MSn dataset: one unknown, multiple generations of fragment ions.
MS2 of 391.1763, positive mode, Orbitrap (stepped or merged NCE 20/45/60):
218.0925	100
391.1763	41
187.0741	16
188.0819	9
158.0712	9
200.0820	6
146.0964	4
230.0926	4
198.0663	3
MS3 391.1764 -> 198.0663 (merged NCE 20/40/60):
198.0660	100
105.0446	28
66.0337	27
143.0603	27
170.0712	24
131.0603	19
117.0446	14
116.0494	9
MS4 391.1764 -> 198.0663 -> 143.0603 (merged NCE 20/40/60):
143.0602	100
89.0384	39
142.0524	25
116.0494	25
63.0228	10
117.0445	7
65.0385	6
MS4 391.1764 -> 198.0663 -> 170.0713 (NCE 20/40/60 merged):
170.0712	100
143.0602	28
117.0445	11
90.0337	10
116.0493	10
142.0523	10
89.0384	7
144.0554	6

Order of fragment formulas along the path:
C22H23N4O3+ -(C11H15NO2)-> C11H8N3O+ -(C2HNO)-> C9H7N2+
C22H23N4O3+ -(C11H15NO2)-> C11H8N3O+ -(CO)-> C10H8N3+
Ionization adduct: [M+H]+. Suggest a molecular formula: C22H22N4O3. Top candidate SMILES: COCc1cc(=O)n(CC(=O)Nc2ccc3c(c2)CCC3)c(-c2ccncc2)n1.
